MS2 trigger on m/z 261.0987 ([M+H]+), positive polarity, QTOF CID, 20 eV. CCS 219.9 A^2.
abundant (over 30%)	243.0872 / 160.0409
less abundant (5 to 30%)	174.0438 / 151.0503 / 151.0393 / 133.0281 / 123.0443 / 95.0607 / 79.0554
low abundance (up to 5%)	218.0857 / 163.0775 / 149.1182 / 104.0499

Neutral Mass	260.0909
Precursor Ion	C12H13N4O3+
Fragments	243.0872 C12H11N4O2+, 151.0393 C8H7O3+, 133.0281 C8H5O2+, 123.0443 C7H7O2+, 79.0554 C6H7+
Neutral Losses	H2O (water) to 243.0872
Formula	C12H12N4O3
Rdbe	9
Smiles	O=C(O)c1cccc(OCc2nnnn2C2CC2)c1
Name	3-[(1-cyclopropyl-1H-1,2,3,4-tetrazol-5-yl)methoxy]benzoic acid
